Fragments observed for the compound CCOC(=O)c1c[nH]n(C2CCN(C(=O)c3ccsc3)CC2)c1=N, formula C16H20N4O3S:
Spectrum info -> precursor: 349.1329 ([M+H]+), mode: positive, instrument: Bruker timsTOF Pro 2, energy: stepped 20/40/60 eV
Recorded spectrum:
110.991 999 C5H3OS+
349.134 385 C16H21N4O3S+
194.064 367 C10H12NOS+
303.092 268 C14H15N4O2S+
82.996 56 C4H3S+
110.036 40 C4H4N3O+
168.078 23 C7H10N3O2+
140.017 23 C6H6NOS+
